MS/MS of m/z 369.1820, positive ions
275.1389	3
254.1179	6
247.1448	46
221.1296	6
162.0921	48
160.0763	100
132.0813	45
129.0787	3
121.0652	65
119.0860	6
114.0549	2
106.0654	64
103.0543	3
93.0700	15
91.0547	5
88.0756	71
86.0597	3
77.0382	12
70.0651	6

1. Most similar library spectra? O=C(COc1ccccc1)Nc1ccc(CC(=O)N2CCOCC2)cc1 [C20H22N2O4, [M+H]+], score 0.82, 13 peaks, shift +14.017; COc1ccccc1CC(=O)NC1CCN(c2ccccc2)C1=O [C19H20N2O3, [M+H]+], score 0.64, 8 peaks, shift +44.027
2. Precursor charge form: [M+H]+
3. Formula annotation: C21H24N2O4
4. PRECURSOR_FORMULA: C21H25N2O4+
5. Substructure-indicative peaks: 77.0382 = phenyl
6. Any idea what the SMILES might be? CC(Oc1ccccc1)C(=O)Nc1ccc(CC(=O)N2CCOCC2)cc1
7. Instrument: Bruker timsTOF Pro 2
8. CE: 40 eV
9. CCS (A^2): 202.8
